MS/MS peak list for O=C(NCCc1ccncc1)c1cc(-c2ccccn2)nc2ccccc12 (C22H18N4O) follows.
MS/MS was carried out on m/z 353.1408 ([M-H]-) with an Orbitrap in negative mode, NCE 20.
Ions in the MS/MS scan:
(353.1383 55%) "C22H17N4O-"
(248.0809 4%) "C15H10N3O-"
(223.0859 12%)
(205.0753 100%) "C14H9N2-"
(92.0497 10%) "C6H6N-"
(41.9979 23%) "CNO-"
